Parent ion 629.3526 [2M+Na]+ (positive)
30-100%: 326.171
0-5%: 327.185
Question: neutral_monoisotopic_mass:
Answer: 303.1808
Question: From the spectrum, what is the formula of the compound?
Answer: C14H21N7O
Question: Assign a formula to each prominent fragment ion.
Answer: 326.171 C14H21N7NaO+
Question: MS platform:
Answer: Bruker timsTOF Pro 2
Question: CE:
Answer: 20 eV
Question: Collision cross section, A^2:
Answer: 240.1
